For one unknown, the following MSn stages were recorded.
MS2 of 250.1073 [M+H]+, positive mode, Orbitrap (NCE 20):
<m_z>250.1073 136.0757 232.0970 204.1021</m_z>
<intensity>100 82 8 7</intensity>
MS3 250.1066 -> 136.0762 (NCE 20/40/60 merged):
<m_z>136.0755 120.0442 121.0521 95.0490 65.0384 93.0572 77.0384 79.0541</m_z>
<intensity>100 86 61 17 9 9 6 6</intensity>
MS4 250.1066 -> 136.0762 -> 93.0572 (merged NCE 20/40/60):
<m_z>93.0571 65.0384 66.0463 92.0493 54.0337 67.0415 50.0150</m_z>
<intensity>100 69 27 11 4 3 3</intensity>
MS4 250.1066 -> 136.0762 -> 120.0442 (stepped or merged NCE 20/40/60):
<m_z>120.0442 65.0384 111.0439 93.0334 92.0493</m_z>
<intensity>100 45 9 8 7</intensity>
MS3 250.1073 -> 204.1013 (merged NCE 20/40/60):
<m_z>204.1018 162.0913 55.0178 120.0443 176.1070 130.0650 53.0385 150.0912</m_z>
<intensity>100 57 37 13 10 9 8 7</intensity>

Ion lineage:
C13H16NO4+ -(C5H6O3)-> C8H10NO+ -(C2H3O)-> C6H7N+
C13H16NO4+ -(C5H6O3)-> C8H10NO+ -(CH4)-> C7H6NO+
C13H16NO4+ -(CH2O2)-> C12H14NO2+
FORMULA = C13H15NO4
SMILES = COc1ccccc1N1CC(C(=O)O)CCC1=O
